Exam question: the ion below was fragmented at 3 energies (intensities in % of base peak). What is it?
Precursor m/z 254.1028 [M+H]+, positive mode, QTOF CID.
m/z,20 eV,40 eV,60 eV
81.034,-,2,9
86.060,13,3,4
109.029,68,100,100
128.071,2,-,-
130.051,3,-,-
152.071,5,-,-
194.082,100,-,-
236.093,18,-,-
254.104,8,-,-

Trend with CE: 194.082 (C10H12NO3+) dominant early, 109.029 (C6H5O2+) dominant late.
Label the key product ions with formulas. 236.093 C12H14NO4+; 194.082 C10H12NO3+; 109.029 C6H5O2+; 86.060 C4H8NO+. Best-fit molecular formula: C12H15NO5. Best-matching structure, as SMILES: Cc1ccoc1C(=O)N1CCOCC1CC(=O)O.
